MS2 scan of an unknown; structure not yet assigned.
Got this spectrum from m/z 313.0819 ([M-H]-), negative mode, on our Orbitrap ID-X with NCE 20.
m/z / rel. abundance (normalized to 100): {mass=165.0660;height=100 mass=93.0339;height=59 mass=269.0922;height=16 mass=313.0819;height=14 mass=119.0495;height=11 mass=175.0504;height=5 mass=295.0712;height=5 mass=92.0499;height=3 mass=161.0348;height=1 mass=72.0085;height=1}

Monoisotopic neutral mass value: 314.0903. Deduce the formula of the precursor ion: C16H13N2O5-. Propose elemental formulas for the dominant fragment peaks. 295.0712 C16H11N2O4-; 269.0922 C15H13N2O3-; 175.0504 C9H7N2O2-; 165.0660 C8H9N2O2-; 119.0495 C8H7O-; 93.0339 C6H5O-; 92.0499 C6H6N-. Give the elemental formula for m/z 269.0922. C15H13N2O3-. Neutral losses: H2O (water) to 295.0712, CO2 (carbon dioxide) to 269.0922. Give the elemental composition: C16H14N2O5. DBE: 11. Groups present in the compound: carboxylic acid; amide; benzene ring. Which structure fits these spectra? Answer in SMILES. O=C(COc1ccccc1)NNC(=O)c1ccccc1C(=O)O.
